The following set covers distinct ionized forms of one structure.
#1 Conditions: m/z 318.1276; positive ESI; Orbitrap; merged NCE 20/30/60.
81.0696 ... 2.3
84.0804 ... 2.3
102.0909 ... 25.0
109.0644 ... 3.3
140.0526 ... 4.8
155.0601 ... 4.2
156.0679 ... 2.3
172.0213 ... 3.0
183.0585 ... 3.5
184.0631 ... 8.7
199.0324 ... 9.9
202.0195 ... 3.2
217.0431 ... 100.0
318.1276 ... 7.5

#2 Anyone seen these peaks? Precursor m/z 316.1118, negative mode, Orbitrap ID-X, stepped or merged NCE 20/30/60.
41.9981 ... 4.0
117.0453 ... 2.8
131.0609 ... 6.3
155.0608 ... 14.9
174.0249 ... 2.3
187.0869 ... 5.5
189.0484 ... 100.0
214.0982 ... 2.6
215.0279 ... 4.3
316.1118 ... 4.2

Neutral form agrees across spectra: 317.1203 from 318.1276 as [M+H]+; 317.1191 from 316.1118 as [M-H]-.
Which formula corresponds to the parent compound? C16H19N3O2S
Label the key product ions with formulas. from the [M-H]- precursor, 215.0279 C11H7N2OS-; 189.0484 C10H9N2S-; 187.0869 C11H11N2O-; 41.9981 CNO-
Molecular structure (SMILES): Cc1ccc(-c2ncccc2NC(=O)N2CCCC2CO)s1
